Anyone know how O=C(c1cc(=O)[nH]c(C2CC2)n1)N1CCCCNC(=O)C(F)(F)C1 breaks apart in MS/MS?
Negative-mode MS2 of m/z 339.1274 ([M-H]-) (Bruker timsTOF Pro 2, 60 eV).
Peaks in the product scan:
{135.020, 999} = C6H3N2O2-
{160.052, 498}
{135.056, 390} = C7H7N2O-
{200.046, 141}
{134.048, 99} = C7H6N2O-
{65.998, 82}
{79.029, 80} = C4H3N2-
{66.034, 63}
{107.024, 57} = C5H3N2O-
{133.040, 55} = C7H5N2O-
{117.046, 55} = C7H5N2-
{159.056, 54}
{90.034, 51}
{202.061, 39}
{106.016, 37} = C5H2N2O-
{186.031, 36}
{230.093, 30}
{232.072, 29}
{190.063, 29}
{189.067, 29}
